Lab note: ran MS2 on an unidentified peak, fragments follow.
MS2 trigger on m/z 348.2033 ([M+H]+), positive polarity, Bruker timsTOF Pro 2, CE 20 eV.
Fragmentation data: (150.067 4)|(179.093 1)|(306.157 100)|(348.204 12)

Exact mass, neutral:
347.1957
Identify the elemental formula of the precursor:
C17H26N5O3+
Annotated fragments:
306.157 C14H20N5O3+, 150.067 C7H8N3O+
Give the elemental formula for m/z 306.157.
C14H20N5O3+
Neutral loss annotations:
C3H6 (propene) to 306.157
Candidate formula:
C17H25N5O3
Ring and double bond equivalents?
8
Identify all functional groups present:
amide, lactam, pyrimidine
Which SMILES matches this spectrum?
CC(C)Oc1ccnc(N2CC(N3CC(C(=O)N(C)C)CC3=O)C2)n1
Library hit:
N,N-dimethyl-5-oxo-1-{1-[4-(propan-2-yloxy)pyrimidin-2-yl]azetidin-3-yl}pyrrolidine-3-carboxamide
